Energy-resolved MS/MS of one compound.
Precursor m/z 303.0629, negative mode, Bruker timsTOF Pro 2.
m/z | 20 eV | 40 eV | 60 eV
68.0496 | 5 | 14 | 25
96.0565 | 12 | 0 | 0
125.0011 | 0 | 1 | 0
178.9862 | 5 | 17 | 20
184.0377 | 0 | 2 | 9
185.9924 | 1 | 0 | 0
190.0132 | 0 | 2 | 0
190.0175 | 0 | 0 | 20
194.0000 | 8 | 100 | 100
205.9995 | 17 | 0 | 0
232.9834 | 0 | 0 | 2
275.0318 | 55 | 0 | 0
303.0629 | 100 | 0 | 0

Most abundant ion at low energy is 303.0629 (C12H11ClF3N4-); at high energy it is 194.0000 (C7H4ClF3N-).
Question: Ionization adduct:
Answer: [M-H]-
Question: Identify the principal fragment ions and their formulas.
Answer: 275.0318 C10H7ClF3N4-; 205.9995 C8H4ClF3N-; 194.0000 C7H4ClF3N-; 190.0175 C9H5ClN3-; 178.9862 C7H3ClF3-; 96.0565 C4H6N3-
Question: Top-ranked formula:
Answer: C12H12ClF3N4
Question: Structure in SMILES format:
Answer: CCn1nncc1CNc1ccc(Cl)c(C(F)(F)F)c1
